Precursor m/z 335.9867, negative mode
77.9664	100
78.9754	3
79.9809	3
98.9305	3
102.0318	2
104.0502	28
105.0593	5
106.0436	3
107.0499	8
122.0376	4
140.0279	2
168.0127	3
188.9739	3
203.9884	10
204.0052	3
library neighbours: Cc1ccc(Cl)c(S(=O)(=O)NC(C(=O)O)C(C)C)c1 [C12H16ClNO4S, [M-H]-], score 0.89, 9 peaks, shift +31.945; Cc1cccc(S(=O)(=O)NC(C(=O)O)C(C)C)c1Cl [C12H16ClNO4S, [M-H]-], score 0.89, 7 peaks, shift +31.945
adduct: [M-H]-
formula: C12H13Cl2NO4S
precursor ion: C12H12Cl2NO4S-
fragments: 203.9884 C7H7ClNO2S-, 122.0376 C4H9ClNO-, 77.9664 NO2S-
smiles: C=C(Cl)CC(NS(=O)(=O)c1ccc(C)cc1Cl)C(=O)O
instrument: Bruker timsTOF Pro 2
collision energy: 60 eV
ccs: 169.3
